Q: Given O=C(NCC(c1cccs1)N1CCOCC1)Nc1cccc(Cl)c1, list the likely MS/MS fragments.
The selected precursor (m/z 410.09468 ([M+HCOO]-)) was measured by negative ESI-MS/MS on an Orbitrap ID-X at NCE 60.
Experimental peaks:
126.01081 100
44.99764 11
41.99800 24 CNO-
